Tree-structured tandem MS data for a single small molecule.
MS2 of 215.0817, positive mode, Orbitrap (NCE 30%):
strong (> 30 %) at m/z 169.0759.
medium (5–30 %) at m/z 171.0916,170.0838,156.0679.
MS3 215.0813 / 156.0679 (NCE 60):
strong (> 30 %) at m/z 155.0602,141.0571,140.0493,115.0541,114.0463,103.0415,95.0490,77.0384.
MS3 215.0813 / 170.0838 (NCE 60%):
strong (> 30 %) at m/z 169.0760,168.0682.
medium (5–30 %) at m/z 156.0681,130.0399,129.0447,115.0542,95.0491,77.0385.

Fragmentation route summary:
C12H11N2O2+, minus C2H3O2 gives C10H8N2+
C12H11N2O2+, minus CHO2 gives C11H10N2+
ADDUCT: [M+H]+
FORMULA: C12H10N2O2
SMILES: O=C(O)c1nc2ccccc2nc1C1CC1
